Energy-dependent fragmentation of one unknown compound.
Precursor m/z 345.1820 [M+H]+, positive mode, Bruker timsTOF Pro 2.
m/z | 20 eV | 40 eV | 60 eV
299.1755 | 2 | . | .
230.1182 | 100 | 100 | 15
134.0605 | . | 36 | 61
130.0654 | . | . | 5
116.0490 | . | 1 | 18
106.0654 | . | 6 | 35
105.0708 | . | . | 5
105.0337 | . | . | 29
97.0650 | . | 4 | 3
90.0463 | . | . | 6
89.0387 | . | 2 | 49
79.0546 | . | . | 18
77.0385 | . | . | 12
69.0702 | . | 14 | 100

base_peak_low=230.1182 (C14H16NO2+); base_peak_high=69.0702 (C5H9+)
Top-ranked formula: C19H24N2O4
Putative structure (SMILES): O=C(NC1(C(=O)O)CCC1)c1ccc(CNC(=O)C2CCCC2)cc1
What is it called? 1-{4-[(cyclopentylformamido)methyl]benzamido}cyclobutane-1-carboxylic acid
